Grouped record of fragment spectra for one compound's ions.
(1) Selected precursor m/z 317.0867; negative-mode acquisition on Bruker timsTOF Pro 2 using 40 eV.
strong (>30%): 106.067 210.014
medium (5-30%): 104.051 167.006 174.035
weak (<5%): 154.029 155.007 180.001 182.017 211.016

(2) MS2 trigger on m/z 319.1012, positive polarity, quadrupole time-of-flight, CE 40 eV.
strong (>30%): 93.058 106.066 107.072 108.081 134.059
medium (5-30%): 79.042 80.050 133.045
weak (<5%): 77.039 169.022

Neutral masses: 318.0940 from 317.0867 as [M-H]-, 318.0939 from 319.1012 as [M+H]+.
Formula	C17H16ClFN2O
Fragments	from the [M-H]- precursor, 210.014 C10H6ClFNO-; 180.001 C9H4ClFN-; 167.006 C9H5ClF-; 155.007 C8H5ClF-; 104.051 C7H6N-
Smiles	CC(C(=O)NC1CC1c1ccc(Cl)c(F)c1)c1ccncc1
